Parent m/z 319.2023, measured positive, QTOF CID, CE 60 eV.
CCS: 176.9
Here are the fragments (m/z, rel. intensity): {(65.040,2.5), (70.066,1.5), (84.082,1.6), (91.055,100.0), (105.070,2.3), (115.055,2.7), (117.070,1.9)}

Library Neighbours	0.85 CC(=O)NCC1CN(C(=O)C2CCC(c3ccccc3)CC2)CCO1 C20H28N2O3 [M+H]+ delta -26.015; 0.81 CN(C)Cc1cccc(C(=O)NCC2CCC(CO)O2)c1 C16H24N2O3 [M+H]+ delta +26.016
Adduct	[M+H]+
Formula	C18H26N2O3
Precursor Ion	C18H27N2O3+
Smiles	C=CCCC(NC(=O)N1CC(C)OC(CO)C1)c1ccccc1
Name	2-(hydroxymethyl)-6-methyl-N-(1-phenylpent-4-en-1-yl)morpholine-4-carboxamide
